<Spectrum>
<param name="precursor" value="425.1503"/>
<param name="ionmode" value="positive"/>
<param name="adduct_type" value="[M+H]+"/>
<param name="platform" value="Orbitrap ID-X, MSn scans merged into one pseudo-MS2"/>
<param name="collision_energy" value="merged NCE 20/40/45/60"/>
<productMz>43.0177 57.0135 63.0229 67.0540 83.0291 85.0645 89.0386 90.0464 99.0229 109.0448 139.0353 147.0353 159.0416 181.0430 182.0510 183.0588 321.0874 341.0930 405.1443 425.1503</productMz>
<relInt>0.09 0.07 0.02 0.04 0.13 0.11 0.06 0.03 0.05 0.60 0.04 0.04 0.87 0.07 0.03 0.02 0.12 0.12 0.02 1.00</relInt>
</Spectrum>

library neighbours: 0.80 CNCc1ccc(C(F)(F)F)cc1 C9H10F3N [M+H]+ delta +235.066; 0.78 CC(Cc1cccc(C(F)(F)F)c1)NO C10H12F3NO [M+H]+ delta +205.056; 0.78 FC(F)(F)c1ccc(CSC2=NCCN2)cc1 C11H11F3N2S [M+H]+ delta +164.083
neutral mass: 424.1432
formula: C21H23F3N2O2S
smiles: O=c1nc(SCc2ccc(C(F)(F)F)cc2)c2c(n1CC1CCCO1)CCCC2
